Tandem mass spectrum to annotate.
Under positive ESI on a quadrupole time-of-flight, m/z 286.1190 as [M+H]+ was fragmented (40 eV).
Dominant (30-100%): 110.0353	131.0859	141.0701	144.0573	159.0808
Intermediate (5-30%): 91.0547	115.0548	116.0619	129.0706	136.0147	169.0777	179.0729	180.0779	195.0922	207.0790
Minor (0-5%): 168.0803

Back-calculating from [M+H]+, 286.1190 - 1.0073 yields a neutral mass of 285.1117 Da.
30 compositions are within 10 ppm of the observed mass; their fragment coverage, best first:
C15H15N3O3 +1.3 ppm, 100%
C9H16N7O2P +5.0 ppm, 100%
C8H12FN9O2 +6.8 ppm, 100%
C15H15F4N -8.2 ppm, 89%
C13H14F3N3O +9.9 ppm, 88%
Coverage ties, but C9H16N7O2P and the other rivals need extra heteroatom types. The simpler C15H15N3O3 is right (+1.3 ppm; RDBE 10).
Peak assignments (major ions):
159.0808 C11H11O+, loss of C4H5N3O2
141.0701 C11H9+, loss of C4H7N3O3
131.0859 C10H11+, loss of C5H5N3O3
110.0353 C4H4N3O+, loss of C11H12O2
91.0547 C7H7+, loss of C8H9N3O3; benzyl/tropylium
Structure: Cc1cccc(C2CC2C(=O)Nc2cc(C(=O)O)[nH]n2)c1 (C15H15N3O3).
Any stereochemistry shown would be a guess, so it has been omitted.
